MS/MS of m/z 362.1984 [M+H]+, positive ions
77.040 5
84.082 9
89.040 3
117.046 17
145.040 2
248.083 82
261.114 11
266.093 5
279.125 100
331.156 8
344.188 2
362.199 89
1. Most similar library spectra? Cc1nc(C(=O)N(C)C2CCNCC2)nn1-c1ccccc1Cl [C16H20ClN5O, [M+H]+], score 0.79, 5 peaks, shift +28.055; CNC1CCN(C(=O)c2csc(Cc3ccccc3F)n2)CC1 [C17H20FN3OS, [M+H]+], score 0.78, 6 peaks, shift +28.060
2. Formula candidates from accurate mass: C18H24FN5O2 (-0.8 ppm), C21H23N5O (+2.4 ppm), C18H29F2NO2S (+6.7 ppm), C21H28FNOS (+9.9 ppm); 41 CHNOPSFCl formulas within 10 ppm
3. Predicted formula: C21H23N5O
4. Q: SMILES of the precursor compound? CN(C(=O)c1nc(-c2ccccc2)n(-c2ccccc2)n1)C1CCNCC1
5. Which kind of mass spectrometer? Bruker timsTOF Pro 2
6. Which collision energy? 20/40/60 eV combined
7. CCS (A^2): 198.3
